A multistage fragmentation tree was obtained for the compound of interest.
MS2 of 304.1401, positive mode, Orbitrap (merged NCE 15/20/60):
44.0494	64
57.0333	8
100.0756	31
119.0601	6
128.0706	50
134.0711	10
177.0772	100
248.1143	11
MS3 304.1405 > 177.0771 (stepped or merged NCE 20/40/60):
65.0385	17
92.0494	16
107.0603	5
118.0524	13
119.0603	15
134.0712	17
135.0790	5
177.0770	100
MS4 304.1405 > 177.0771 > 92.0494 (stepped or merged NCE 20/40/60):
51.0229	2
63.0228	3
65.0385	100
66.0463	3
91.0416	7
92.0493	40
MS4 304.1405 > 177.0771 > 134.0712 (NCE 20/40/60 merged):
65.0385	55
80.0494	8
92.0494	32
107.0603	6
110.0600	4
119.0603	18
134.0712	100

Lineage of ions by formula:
C14H18N5O3+ -(C6H9NO2)-> C8H9N4O+ -(C2H3N3O)-> C6H6N+
C14H18N5O3+ -(C6H9NO2)-> C8H9N4O+ -(CHNO)-> C7H8N3+
Precursor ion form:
[M+H]+
MolecularFormula:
C14H17N5O3
Propose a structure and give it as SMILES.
CCC(=O)NC(C)C(=O)Nc1cccc(-c2n[nH]c(=O)[nH]2)c1
